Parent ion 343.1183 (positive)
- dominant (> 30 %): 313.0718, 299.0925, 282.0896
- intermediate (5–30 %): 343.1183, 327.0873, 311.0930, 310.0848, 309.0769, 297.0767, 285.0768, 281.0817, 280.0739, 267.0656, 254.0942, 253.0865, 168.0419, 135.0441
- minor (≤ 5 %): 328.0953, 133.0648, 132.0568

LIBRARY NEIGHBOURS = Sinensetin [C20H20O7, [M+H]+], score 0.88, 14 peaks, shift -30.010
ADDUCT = [M+H]+
CANDIDATE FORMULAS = C10H12F2N10O2 (-0.7 ppm), C19H18O6 (+2.0 ppm), C9H19FN6O5S (-3.3 ppm), C14H19ClN4O4 (+4.5 ppm); 39 CHNOPSFCl formulas within 5 ppm
FORMULA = C19H18O6
FRAGMENTS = 327.0873 C18H15O6+, 313.0718 C17H13O6+, 309.0769 C18H13O5+, 299.0925 C17H15O5+, 285.0768 C16H13O5+, 282.0896 C17H14O4+, 281.0817 C17H13O4+, 253.0865 C16H13O3+
RDBE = 11
CLASS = Flavonoids / O-methylated flavonoids
NP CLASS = Shikimates and Phenylpropanoids; Flavonoids; Flavones
NAME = Scutellarein tetramethyl ether
SMILES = COc1ccc(-c2cc(=O)c3c(OC)c(OC)c(OC)cc3o2)cc1
INSTRUMENT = Orbitrap ID-X
COLLISION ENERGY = 45% (normalized)
